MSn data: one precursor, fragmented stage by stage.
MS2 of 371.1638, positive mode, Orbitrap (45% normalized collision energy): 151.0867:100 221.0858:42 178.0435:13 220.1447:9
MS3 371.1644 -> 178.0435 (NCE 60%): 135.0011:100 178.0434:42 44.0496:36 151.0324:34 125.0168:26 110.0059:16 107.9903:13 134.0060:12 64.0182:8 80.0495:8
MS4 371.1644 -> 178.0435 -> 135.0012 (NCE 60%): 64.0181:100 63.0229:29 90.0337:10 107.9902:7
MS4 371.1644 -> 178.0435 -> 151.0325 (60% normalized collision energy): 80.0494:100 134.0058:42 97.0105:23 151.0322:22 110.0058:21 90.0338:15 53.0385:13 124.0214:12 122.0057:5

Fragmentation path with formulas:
C18H23N6OS+ -(C10H15N3O)-> C8H8N3S+ -(C2H5N)-> C6H3N2S+
C18H23N6OS+ -(C10H15N3O)-> C8H8N3S+ -(CHN)-> C7H7N2S+
Question: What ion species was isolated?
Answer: [M+H]+
Question: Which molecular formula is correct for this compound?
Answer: C18H22N6OS
Question: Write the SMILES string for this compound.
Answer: CC(C)(C)c1[nH]ncc1C(=O)N1CCN(c2ncnc3sccc23)CC1
